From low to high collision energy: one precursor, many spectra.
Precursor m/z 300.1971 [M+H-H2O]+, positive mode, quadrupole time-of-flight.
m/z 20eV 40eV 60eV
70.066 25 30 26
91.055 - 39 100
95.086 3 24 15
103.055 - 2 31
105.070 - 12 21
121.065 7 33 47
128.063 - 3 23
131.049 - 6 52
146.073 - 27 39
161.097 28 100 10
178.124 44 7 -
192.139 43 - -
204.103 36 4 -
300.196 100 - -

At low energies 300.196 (C19H26NO2+) dominates the spectrum; 91.055 (C7H7+) does so at high energies.
{"formula": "C19H27NO3", "smiles": "C(=O)(CC1(O)CCCCC1)N1CCCC1c1ccccc1OC"}
